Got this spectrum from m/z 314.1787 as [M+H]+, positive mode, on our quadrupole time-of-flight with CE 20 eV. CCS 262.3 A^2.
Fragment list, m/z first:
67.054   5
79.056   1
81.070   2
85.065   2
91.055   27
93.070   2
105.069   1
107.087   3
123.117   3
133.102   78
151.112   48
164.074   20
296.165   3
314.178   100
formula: C16H27NO3S
smiles: C1(C(=O)NCC2CCCCS2(=O)=O)CC1C1CCCCC1
